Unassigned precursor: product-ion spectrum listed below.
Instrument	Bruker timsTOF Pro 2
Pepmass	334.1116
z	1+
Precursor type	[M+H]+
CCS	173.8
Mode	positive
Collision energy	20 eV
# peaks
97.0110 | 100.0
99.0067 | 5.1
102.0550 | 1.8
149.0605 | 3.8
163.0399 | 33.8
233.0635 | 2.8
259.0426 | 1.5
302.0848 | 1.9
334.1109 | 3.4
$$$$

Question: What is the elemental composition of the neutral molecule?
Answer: C17H19NO4S
Question: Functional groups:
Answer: amide, methoxy, benzene ring, thiophene
Question: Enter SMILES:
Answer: COCCN(Cc1cccs1)C(=O)c1ccc2c(c1)OCCO2
